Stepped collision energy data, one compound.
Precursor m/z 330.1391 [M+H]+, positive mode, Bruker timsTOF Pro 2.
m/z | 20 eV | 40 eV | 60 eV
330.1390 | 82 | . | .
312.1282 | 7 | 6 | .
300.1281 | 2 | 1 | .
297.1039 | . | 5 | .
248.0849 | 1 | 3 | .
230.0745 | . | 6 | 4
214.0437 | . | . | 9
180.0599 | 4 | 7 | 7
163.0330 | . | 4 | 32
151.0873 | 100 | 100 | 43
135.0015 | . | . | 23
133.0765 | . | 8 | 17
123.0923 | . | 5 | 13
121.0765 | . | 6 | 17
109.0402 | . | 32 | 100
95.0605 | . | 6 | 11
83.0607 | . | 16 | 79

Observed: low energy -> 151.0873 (C8H11N2O+) base peak; high energy -> 109.0402 (C5H5N2O+) base peak.
Which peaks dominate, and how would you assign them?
163.0330 C8H7N2S+, 151.0873 C8H11N2O+, 135.0015 C6H3N2S+, 133.0765 C8H9N2+, 123.0923 C7H11N2+, 121.0765 C7H9N2+, 109.0402 C5H5N2O+, 95.0605 C5H7N2+
Suggest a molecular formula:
C16H19N5OS
SMILES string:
CCc1nc(NC2CCOC2c2nccn2C)c2ccsc2n1
Name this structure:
2-ethyl-N-[(2S,3S)-2-(1-methyl-1H-imidazol-2-yl)oxolan-3-yl]thieno[2,3-d]pyrimidin-4-amine
